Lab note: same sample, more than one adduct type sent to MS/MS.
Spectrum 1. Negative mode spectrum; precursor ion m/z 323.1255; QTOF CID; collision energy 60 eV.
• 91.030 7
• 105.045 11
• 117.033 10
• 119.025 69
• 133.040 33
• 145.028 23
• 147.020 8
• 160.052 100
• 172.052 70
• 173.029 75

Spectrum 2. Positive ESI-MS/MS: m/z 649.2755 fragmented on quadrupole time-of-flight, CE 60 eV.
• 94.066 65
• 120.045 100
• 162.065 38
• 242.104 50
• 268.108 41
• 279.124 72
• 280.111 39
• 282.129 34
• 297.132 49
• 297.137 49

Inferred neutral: 324.1328 from 323.1255 as [M-H]-, 324.1341 from 649.2755 as [2M+H]+
Best-fit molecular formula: C16H16N6O2. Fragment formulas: from the [2M+H]+ precursor, 120.045 C7H6NO+; 94.066 C6H8N+. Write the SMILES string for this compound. c1(C)nnnn1-c1cc(NC(=O)c2ccc(C)nc2)ccc1OC.
